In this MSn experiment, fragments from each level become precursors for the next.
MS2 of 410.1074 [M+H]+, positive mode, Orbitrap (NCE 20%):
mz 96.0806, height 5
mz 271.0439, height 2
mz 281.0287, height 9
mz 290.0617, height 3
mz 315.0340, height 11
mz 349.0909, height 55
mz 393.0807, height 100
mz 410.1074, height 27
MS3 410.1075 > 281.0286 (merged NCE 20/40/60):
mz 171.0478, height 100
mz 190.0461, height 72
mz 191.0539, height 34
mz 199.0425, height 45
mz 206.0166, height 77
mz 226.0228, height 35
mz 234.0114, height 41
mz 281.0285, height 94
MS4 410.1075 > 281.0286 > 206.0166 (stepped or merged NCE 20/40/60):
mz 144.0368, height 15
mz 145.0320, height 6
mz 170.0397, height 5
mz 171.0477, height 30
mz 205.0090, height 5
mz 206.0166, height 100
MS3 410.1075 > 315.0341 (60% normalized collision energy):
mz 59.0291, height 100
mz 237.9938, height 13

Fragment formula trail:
C19H19ClF2N3O3+ -(C6H11NO2)-> C13H8ClF2N2O+
C19H19ClF2N3O3+ -(C6H9N)-> C13H10ClF2N2O3+
formula: C19H18ClF2N3O3
name: Sitafloxacin
smiles: NC1CN(c2c(F)cc3c(=O)c(C(=O)O)cn(C4CC4F)c3c2Cl)CC12CC2
